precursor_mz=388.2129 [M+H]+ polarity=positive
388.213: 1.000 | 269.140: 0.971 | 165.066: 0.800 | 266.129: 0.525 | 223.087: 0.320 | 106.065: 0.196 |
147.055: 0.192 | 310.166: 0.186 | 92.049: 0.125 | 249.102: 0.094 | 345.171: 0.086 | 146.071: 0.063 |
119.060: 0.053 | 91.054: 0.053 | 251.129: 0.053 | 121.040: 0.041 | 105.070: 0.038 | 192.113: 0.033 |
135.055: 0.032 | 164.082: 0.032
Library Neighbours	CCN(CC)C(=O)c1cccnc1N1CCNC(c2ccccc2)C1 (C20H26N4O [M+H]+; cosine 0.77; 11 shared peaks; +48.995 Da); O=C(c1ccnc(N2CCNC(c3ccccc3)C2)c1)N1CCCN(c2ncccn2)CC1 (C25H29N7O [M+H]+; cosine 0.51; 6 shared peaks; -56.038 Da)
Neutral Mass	387.2059
Formula	C23H25N5O
Smiles	O=C(NCCc1cccnc1)c1cccnc1N1CCNC(c2ccccc2)C1
Name	2-(3-PHENYLPIPERAZIN-1-YL)-N-[2-(PYRIDIN-3-YL)ETHYL]PYRIDINE-3-CARBOXAMIDE
Instrument	Orbitrap ID-X
Collision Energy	NCE 20/30/60 merged
